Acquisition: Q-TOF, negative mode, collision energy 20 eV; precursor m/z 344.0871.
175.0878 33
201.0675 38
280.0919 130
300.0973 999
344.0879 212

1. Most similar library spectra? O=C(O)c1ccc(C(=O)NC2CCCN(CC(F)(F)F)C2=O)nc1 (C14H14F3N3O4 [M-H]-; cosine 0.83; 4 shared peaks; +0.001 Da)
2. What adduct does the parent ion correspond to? [M-H]-
3. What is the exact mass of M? 345.0936
4. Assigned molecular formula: C14H14F3N3O4
5. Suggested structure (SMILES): FC(F)(F)CNC(=O)C1CCCN1C(=O)c1ccc(C(=O)O)cn1
